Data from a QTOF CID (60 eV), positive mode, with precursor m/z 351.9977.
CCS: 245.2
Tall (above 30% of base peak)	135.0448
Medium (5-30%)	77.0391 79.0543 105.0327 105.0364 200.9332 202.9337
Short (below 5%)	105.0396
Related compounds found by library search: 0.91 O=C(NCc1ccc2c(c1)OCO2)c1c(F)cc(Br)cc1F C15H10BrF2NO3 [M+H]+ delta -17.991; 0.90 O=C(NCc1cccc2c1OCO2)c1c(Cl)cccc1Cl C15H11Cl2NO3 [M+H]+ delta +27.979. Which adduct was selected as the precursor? [M+H]+. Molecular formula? C15H11BrFNO3. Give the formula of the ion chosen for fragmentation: C15H12BrFNO3+. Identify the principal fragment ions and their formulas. 105.0327 C7H5O+; 79.0543 C6H7+; 77.0391 C6H5+. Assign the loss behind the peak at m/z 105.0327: C8H7BrFNO2. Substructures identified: amide, benzene ring, aryl fluoride, aryl bromide. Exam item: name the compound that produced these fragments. N-[(1,3-dioxaindan-5-yl)methyl]-4-bromo-2-fluorobenzamide. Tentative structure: c1c(Br)ccc(C(=O)NCc2ccc3c(c2)OCO3)c1F.
